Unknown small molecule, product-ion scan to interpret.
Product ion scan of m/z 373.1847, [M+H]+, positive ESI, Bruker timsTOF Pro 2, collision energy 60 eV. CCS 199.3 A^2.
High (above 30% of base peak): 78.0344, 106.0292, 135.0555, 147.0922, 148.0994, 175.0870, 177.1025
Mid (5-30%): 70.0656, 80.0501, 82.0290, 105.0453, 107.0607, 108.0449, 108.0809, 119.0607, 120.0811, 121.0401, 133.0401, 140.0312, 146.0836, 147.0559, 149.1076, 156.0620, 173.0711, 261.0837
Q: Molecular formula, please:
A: C20H22F2N4O
Q: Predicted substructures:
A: amide, aniline nitrogen, benzene ring, pyridine, piperazine, pyrrolidine, aryl fluoride
Q: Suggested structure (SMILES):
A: O=C(c1ccc(N2CCCC2)nc1)N1CCN(c2cc(F)ccc2F)CC1
